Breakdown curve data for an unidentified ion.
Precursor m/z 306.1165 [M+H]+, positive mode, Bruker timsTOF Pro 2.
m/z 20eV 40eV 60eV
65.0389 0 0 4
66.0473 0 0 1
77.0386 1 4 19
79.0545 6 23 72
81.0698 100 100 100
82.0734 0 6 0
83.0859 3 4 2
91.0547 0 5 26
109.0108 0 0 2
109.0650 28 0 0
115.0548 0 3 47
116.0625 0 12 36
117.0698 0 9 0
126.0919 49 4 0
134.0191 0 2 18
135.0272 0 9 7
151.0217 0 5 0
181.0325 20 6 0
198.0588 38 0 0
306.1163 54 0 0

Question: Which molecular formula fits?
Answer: C16H19NO3S
Question: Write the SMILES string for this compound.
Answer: O=C(NC1CCS(=O)(=O)c2ccccc21)C1CC=CCC1
Question: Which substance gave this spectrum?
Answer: N-(1,1-dioxo-3,4-dihydro-2H-1lambda6-benzothiopyran-4-yl)cyclohex-3-ene-1-carboxamide
